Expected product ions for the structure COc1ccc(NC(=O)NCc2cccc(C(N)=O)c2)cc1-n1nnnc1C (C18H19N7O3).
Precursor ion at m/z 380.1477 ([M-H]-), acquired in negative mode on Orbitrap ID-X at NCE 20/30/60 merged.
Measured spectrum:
>30%: 175.051 [C9H7N2O2-] 189.066 [C8H7N5O-] | 5-30%: 41.998 [CNO-] 106.041 146.036 160.052 [C8H6N3O-] 161.060 204.089 [C9H10N5O-]
